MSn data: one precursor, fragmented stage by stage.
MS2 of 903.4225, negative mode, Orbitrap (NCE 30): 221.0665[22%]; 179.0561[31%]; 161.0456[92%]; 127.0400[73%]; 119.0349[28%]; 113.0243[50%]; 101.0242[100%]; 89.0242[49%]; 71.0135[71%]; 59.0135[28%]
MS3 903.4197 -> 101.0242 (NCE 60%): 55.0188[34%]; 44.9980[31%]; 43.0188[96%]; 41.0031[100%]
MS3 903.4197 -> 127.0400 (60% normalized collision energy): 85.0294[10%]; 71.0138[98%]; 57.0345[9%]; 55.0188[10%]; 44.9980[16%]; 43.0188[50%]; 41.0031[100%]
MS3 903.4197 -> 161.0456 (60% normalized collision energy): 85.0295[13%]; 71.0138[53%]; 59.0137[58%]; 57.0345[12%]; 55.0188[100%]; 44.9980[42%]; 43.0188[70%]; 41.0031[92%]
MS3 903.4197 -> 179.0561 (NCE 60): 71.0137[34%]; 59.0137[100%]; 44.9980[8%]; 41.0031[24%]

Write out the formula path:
C43H67O20- -(C39H62O17)-> C4H5O3-
C43H67O20- -(C37H60O17)-> C6H7O3-
C43H67O20- -(C37H58O15)-> C6H9O5-
C43H67O20- -(C37H56O14)-> C6H11O6-
1. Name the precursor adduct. [M+HCOO]-
2. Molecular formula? C42H66O18
3. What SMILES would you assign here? COC1CC(OC2CCC3(C)C(CCC4C3CCC3(C)C(C5=CC(=O)OC5)C(O)CC43O)C2)OC(C)C1OC1OC(COC2OC(CO)C(O)C(O)C2O)C(O)C(O)C1O
